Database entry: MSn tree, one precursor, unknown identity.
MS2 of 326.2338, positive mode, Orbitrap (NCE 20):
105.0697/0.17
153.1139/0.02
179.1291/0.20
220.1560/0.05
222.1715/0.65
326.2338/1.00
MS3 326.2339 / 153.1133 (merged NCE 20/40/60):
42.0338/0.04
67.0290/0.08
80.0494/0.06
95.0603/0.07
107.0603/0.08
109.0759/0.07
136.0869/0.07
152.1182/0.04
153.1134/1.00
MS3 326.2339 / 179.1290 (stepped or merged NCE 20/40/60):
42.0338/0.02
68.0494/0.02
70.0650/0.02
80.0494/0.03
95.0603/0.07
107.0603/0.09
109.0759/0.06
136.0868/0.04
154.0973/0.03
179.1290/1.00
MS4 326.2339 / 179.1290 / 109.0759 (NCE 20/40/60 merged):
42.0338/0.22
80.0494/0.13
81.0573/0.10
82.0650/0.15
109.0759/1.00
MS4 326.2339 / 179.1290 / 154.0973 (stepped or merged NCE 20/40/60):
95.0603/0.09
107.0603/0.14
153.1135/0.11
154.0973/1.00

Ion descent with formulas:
C19H28N5+, minus C12H15N gives C7H13N4+
C19H28N5+, minus C10H13N gives C9H15N4+, minus C3H6N2 gives C6H9N2+
{"adduct": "[M+H]+", "formula": "C19H27N5", "smiles": "Cc1cc(N(C)C)nc(N2CCN(C(C)c3ccccc3)CC2)n1"}
